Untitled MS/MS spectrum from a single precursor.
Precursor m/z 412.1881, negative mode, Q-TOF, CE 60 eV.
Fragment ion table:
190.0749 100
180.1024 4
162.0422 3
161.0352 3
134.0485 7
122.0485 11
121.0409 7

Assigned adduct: [M-H]-. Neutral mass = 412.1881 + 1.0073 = 413.1954 Da.
Accurate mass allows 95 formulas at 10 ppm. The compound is C22H27N3O5 (+0.7 ppm, 11 rings plus double bonds).
Which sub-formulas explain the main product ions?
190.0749 C10H10N2O2-, loss of C12H16NO3
180.1024 C10H14NO2-, loss of C12H12N2O3
161.0352 C8H5N2O2-, loss of C14H21NO3
134.0485 C7H6N2O-, loss of C15H20NO4
Rough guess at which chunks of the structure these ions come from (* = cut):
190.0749 *Nc1ccc(O*)c(N2CCCC2=O)c1
180.1024 *c1[nH]c(C)c(C(=O)OC)c1CCC
The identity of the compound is COC(=O)c1c(C)[nH]c(C(=O)Nc2ccc(OC)c(N3CCCC3=O)c2)c1CCC, formula C22H27N3O5.
